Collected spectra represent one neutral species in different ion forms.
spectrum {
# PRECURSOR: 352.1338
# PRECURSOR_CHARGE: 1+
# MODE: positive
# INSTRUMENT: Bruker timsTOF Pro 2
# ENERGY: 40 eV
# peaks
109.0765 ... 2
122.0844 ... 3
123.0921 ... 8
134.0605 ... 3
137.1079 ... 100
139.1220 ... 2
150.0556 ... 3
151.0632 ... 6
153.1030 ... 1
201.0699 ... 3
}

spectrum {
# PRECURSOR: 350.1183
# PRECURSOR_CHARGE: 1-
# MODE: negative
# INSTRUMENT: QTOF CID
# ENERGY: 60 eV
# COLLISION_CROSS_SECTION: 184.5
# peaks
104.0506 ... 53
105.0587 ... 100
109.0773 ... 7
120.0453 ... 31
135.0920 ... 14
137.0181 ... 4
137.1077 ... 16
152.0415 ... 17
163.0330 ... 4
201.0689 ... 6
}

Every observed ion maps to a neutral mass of 351.1265 from 352.1338 as [M+H]+; 351.1256 from 350.1183 as [M-H]-.
Formula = C16H21N3O4S
Fragments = from the [M-H]- precursor, 137.1077 C8H13N2-, 135.0920 C8H11N2-, 120.0453 C7H6NO-, 105.0587 C7H7N-, 104.0506 C7H6N-
Smiles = CCc1nn(C)c(CC)c1S(=O)(=O)N(C)c1ccc(C(=O)O)cc1
